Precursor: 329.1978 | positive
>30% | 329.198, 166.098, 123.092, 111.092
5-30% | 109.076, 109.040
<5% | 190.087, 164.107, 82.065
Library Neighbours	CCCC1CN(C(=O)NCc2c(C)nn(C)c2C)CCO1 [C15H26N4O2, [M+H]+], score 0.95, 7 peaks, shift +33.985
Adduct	[M+H]+
Candidate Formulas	C12H30Cl2N6 (-1.1 ppm), C18H24N4O2 (+1.8 ppm), C10H28N6O4S (+3.8 ppm), C11H21FN10O (+6.5 ppm), C13H22F2N8 (-9.2 ppm); 29 CHNOPSFCl formulas within 10 ppm
Formula	C18H24N4O2
Rdbe	9
Smiles	Cc1nn(C)c(C)c1CNC(=O)N1CCOC(c2ccccc2)C1
Instrument	Bruker timsTOF Pro 2
Collision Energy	20/40/60 eV combined
Ccs	186.1
